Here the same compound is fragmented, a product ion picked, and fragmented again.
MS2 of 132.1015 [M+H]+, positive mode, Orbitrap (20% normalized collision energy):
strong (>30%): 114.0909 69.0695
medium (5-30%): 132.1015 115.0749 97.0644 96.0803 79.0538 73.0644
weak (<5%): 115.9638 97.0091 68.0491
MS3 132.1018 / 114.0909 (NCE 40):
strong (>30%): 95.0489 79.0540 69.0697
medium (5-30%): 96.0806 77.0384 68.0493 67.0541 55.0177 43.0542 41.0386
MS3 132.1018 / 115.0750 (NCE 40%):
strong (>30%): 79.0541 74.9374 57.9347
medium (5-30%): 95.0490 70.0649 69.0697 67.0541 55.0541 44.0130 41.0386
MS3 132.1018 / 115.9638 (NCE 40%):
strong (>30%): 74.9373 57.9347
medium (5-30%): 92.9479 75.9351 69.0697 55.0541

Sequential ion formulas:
C6H14NO2+, minus H2O gives C6H12NO+
C6H14NO2+, minus H3N gives C6H11O2+
{"formula": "C6H13NO2", "smiles": "NCCCCCC(=O)O", "name": "6-aminohexanoic acid", "reported_from": "Arabidopsis thaliana"}
